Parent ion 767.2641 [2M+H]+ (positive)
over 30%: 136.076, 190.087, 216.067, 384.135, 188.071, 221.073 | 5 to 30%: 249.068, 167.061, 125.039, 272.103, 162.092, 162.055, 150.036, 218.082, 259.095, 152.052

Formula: C20H18FN3O4. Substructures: lactam; methoxy; benzene ring; aryl fluoride. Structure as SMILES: c1cc(OC)ccc1N1CC(c2nc(COc3cccc(F)c3)no2)CC1=O. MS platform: Bruker timsTOF Pro 2. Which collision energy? 60 eV. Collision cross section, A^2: 259.8.
